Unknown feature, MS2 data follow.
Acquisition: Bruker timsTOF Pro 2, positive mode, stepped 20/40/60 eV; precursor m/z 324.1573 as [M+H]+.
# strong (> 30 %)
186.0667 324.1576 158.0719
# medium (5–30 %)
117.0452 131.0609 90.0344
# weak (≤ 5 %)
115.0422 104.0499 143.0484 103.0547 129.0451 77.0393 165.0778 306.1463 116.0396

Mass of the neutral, [M+H]+ basis: 324.1573 - 1.0073 = 323.1500 Da
Within 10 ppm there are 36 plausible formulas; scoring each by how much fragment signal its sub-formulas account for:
C16H17N7O +1.7 ppm, 99%
C13H18FN7O2 -1.8 ppm, 99%
C15H21F4NO2 -2.5 ppm, 82%
C14H22N5O2P -3.4 ppm, 99%
C13H21N7OS -8.7 ppm, 99%
Equal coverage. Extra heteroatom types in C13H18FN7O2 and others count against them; C16H17N7O stands (+1.7 ppm, RDBE 12).
Top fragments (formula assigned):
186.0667 C10H8N3O+, loss of C6H10N4
158.0719 C9H8N3+, loss of C7H10N4O
104.0499 C7H6N+, loss of C9H12N6O
90.0344 C6H4N+, loss of C10H14N6O
Here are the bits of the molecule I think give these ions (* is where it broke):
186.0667 *C(=O)c1ccc(-c2ncn(C)n2)cc1
158.0719 *c1ccc(-c2ncn(C)n2)cc1
Verdict: 4-(1-methyl-1H-1,2,4-triazol-3-yl)-N-{5H,6H,7H,8H-[1,2,4]triazolo[4,3-a]pyridin-3-yl}benzamide, formula C16H17N7O, SMILES Cn1cnc(-c2ccc(C(=O)Nc3nnc4n3CCCC4)cc2)n1.
